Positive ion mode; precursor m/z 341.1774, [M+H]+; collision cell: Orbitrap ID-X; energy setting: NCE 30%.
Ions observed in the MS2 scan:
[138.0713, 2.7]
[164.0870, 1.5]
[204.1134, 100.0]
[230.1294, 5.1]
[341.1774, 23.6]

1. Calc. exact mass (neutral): 340.1699
2. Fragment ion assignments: 230.1294 C13H16N3O+, 204.1134 C11H14N3O+
3. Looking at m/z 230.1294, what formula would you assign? C13H16N3O+
4. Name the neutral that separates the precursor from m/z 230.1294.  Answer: C6H6FN
5. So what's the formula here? C19H21FN4O
6. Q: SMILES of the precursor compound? CC1CC(=O)c2cnc(N3CCN(c4ccc(F)cc4)CC3)nc2C1
7. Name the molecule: 2-[4-(4-fluorophenyl)piperazin-1-yl]-7-methyl-7,8-dihydroquinazolin-5(6H)-one
